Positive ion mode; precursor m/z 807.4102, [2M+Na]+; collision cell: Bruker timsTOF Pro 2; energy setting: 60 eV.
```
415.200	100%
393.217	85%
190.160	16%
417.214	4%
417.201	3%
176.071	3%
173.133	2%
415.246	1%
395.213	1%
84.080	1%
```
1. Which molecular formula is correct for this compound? C24H28N2O3
2. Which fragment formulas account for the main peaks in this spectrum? 415.200 C24H28N2NaO3+; 190.160 C13H20N+
3. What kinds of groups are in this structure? amide; carbamate; benzene ring; piperidine
4. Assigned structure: CCc1ccc(C2CCCN(C(=O)Cc3ccc(N4CCOC4=O)cc3)C2)cc1
